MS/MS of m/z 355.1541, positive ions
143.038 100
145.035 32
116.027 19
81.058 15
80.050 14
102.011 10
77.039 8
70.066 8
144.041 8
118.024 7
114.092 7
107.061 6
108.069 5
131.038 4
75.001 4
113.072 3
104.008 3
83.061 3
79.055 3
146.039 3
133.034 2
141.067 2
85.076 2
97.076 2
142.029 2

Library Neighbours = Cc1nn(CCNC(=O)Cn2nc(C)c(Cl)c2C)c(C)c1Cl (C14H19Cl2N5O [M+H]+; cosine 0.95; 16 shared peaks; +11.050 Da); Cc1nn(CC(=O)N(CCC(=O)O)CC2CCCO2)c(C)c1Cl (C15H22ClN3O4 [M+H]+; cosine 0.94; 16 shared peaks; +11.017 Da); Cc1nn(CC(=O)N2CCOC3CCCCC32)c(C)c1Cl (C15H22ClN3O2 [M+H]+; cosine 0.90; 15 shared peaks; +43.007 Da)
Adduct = [M+H]+
Neutral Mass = 354.1459
Candidate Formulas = C16H23ClN4O3 (+2.7 ppm), C14H27FN2O3S2 (+6.0 ppm), C12H24F5N2O2P (-7.7 ppm); 72 CHNOPSFCl formulas within 10 ppm
Formula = C16H23ClN4O3
Diagnostic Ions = 70.066 = pyrrolinium (proline/pyrrolidine immonium)
Name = 2-(4-chloro-3,5-dimethyl-1H-pyrazol-1-yl)-N-[1-(oxan-4-yl)-2-oxopyrrolidin-3-yl]acetamide
Smiles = C1COCCC1N1CCC(NC(=O)Cn2nc(C)c(Cl)c2C)C1=O
Instrument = Bruker timsTOF Pro 2
Collision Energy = 60 eV
Ccs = 184.2
